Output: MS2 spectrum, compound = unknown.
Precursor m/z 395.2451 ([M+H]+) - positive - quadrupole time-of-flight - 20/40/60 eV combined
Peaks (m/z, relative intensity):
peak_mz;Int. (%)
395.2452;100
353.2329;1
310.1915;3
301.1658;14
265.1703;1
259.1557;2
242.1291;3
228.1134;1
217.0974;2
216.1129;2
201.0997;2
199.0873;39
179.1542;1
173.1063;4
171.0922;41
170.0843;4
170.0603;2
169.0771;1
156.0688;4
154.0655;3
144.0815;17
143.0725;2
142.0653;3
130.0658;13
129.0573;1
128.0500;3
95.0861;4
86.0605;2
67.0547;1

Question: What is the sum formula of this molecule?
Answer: C23H30N4O2
Question: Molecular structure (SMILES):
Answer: N1(C(C)=O)CCN(C(=O)c2cc(N(C)C)nc3ccccc23)CC12CCCCC2
Question: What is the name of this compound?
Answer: 1-{4-[2-(dimethylamino)quinoline-4-carbonyl]-1,4-diazaspiro[5.5]undecan-1-yl}ethan-1-one
